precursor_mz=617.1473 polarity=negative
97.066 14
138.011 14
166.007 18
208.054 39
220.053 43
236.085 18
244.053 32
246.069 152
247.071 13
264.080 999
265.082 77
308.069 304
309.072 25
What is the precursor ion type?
[2M-H]-
Monoisotopic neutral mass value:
309.0768
Formula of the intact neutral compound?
C15H16ClNO4
Identify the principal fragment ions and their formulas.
308.069 C15H15ClNO4-; 264.080 C14H15ClNO2-; 246.069 C14H13ClNO-
Predicted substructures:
carboxylic acid; amide; benzene ring; aryl chloride
SMILES:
O=C(O)C(NC(=O)C1CC2CCC1O2)c1ccc(Cl)cc1
Instrument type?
Bruker timsTOF Pro 2
Collision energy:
stepped 20/40/60 eV
CCS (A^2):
244.4
